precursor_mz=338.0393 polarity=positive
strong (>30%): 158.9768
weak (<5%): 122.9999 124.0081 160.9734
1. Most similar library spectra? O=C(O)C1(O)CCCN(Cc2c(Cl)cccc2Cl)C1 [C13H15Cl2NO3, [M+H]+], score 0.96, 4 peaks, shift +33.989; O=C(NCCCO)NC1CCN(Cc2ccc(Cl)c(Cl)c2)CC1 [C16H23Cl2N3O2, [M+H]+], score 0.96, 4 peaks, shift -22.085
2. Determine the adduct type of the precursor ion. [M+H]+
3. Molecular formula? C13H17Cl2NO3S
4. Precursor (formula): C13H18Cl2NO3S+
5. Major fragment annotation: 158.9768 C7H5Cl2+, 122.9999 C7H4Cl+
6. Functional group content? amide, sulfone, benzene ring, aryl chloride
7. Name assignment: N-[(3,4-dichlorophenyl)methyl]-N-ethyl-3-methanesulfonylpropanamide
8. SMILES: CCN(Cc1ccc(Cl)c(Cl)c1)C(=O)CCS(C)(=O)=O
9. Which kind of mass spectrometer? Bruker timsTOF Pro 2
10. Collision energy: 40 eV
11. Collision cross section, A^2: 177.0
